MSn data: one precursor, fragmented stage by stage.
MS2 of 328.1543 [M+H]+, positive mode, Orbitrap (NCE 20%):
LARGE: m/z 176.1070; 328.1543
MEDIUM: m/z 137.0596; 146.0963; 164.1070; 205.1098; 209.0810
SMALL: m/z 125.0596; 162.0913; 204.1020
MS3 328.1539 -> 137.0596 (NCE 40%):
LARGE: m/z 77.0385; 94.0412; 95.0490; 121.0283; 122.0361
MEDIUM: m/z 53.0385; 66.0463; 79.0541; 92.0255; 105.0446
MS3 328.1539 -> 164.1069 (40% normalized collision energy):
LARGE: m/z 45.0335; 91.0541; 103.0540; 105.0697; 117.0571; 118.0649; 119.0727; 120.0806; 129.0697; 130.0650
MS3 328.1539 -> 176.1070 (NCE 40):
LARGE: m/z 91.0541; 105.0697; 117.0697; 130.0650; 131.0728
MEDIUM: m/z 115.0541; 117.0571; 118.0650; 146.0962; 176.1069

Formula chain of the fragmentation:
C19H22NO4+ -(C11H13NO2)-> C8H9O2+
C19H22NO4+ -(C9H8O3)-> C10H14NO+
C19H22NO4+ -(C8H8O3)-> C11H14NO+
formula: C19H21NO4
smiles: COc1ccccc1OCC(=O)N1CCOC(c2ccccc2)C1
